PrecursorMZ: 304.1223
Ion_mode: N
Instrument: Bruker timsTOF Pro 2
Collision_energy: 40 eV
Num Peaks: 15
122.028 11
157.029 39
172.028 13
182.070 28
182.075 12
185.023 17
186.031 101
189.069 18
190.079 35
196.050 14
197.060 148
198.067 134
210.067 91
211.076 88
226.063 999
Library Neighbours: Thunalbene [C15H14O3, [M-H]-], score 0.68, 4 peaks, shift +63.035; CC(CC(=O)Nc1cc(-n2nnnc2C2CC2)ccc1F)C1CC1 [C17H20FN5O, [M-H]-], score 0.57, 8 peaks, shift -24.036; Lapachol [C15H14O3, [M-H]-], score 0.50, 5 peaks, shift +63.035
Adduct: [M-H]-
Formula: C14H16FN5O2
Fragments: 157.029 C10H5O2-
Rdbe: 9
Groups: amide, benzene ring, aryl fluoride
Smiles: CCOCC(=O)Nc1cc(-n2nnnc2C2CC2)ccc1F
